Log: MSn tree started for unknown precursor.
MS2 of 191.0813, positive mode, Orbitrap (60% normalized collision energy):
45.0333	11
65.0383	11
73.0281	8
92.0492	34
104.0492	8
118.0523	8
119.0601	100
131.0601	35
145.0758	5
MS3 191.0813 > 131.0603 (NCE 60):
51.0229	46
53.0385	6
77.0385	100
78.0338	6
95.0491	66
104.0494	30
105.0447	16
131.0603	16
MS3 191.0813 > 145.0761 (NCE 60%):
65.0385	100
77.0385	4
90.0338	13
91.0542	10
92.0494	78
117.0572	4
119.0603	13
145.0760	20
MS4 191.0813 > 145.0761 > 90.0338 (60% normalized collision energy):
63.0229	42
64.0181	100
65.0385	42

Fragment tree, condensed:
C10H11N2O2+ -(C2H4O2)-> C8H7N2+
C10H11N2O2+ -(CH2O2)-> C9H9N2+ -(C3H5N)-> C6H4N+
{"adduct": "[M+H]+", "formula": "C10H10N2O2", "smiles": "O=C(O)CCn1cnc2ccccc21"}
